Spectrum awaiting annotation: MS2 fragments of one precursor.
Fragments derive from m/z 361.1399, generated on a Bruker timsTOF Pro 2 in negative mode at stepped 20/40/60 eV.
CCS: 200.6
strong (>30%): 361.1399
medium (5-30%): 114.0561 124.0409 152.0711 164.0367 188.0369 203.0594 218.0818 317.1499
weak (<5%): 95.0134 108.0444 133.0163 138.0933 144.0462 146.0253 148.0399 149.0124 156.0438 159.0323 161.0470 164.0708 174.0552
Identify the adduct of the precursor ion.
[M-H]-
neutral_monoisotopic_mass:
362.1478
Any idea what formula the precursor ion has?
C18H21N2O6-
Write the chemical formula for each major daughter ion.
317.1499 C17H21N2O4-, 218.0818 C12H12NO3-, 188.0369 C10H6NO3-, 164.0367 C8H6NO3-, 152.0711 C8H10NO2-, 124.0409 C6H6NO2-, 114.0561 C5H8NO2-
What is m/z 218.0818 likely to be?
C12H12NO3-
Elemental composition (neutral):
C18H22N2O6
rdbe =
9
Give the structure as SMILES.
O(C)c1cc(OC)ccc1N1CC(C(=O)N2CCCC2C(=O)O)CC1=O
